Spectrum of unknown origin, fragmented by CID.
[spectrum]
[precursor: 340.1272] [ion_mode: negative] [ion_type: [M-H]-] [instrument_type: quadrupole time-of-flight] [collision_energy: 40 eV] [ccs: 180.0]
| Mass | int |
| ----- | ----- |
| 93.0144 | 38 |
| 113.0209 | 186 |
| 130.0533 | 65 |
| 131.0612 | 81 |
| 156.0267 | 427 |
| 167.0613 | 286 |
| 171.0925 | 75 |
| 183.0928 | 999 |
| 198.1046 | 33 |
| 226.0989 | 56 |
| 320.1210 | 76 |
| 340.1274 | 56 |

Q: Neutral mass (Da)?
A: 341.1340
Q: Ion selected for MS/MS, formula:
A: C19H16F2N3O-
Q: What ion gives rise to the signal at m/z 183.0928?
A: C12H11N2-
Q: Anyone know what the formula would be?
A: C19H17F2N3O
Q: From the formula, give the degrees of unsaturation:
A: 12
Q: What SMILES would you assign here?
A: c1cccc2[nH]c(C3CCCCN3C(=O)c3ccc(F)c(F)c3)nc12
